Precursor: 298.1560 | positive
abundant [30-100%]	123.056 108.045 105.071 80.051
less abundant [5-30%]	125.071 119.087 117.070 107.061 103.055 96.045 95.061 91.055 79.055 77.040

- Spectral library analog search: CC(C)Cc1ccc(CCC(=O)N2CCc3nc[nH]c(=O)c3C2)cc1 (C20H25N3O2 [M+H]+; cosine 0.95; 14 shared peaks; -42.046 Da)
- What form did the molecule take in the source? [M+H]+
- Assigned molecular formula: C17H19N3O2
- Elemental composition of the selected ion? C17H20N3O2+
- Annotated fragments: 123.056 C6H7N2O+, 119.087 C9H11+, 108.045 C6H6NO+, 107.061 C6H7N2+, 105.071 C8H9+, 96.045 C5H6NO+, 91.055 C7H7+, 80.051 C5H6N+
- m/z 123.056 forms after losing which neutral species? C11H13NO
- Key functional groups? amide; benzene ring; pyrimidine
- Proper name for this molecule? 6-[3-(2-methylphenyl)propanoyl]-3H,4H,5H,6H,7H,8H-pyrido[4,3-d]pyrimidin-4-one
- Assigned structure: Cc1ccccc1CCC(=O)N1CCc2nc[nH]c(=O)c2C1
- Instrument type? Bruker timsTOF Pro 2
- Which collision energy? 60 eV
